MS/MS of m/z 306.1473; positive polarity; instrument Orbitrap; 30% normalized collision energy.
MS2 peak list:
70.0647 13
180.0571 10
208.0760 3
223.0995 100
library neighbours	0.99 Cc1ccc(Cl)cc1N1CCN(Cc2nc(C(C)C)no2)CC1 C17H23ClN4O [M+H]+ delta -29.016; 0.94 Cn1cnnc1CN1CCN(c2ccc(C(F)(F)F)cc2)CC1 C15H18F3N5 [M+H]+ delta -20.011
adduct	[M+H]+
neutral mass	305.1407
formula	C15H20ClN5
smiles	Cc1ccc(Cl)cc1N1CCN(Cc2nncn2C)CC1
